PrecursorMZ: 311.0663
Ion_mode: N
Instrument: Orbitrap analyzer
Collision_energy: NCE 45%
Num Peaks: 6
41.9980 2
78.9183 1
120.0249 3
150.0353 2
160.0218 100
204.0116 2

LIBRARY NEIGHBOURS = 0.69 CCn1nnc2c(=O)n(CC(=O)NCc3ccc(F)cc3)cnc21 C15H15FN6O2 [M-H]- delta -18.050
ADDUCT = [M-H]-
CANDIDATE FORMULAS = C17H13FN2OS (+1.0 ppm), C8H13F5N2O5 (-2.8 ppm), C16H12N2O5 (-3.3 ppm), C8H14ClFN6O4 (-4.3 ppm), C15H18FO2PS (-4.3 ppm); 34 CHNOPSFCl formulas within 5 ppm
FORMULA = C17H13FN2OS
SMILES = c1(C(=O)NCc2ccc(F)cc2)ccc(-c2ccsc2)nc1
NAME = N-[(4-FLUOROPHENYL)METHYL]-6-(THIOPHEN-3-YL)PYRIDINE-3-CARBOXAMIDE
